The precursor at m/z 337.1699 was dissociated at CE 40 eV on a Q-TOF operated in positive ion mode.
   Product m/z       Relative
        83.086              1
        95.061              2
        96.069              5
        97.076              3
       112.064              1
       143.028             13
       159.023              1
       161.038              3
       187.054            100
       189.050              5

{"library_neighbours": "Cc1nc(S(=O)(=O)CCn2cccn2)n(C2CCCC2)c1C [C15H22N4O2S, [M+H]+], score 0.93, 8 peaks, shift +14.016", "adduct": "[M+H]+", "neutral_mass": "336.1620", "formula": "C16H24N4O2S", "fragments": "143.028 C5H7N2OS+, 96.069 C5H8N2+", "smiles": "C1CCCCC1n1c(S(=O)(=O)CCn2cccn2)nc(C)c1C"}
